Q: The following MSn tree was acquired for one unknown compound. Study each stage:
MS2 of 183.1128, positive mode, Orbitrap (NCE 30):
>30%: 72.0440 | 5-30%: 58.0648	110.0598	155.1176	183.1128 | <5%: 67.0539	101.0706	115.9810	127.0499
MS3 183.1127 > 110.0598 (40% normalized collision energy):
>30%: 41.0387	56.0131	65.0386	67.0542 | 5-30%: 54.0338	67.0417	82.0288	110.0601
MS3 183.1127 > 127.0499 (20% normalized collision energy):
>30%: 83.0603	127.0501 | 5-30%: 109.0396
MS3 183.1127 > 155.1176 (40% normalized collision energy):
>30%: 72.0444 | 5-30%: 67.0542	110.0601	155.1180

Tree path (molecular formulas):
C9H15N2O2+ -(C3H7NO)-> C6H8NO+
C9H15N2O2+ -(C4H8)-> C5H7N2O2+
C9H15N2O2+ -(CO)-> C8H15N2O+
adduct: [M+H-H2O]+
formula: C9H16N2O3
smiles: CN(C)C(=O)N1CCCC(C(=O)O)C1
name: 1-(dimethylcarbamoyl)piperidine-3-carboxylic acid
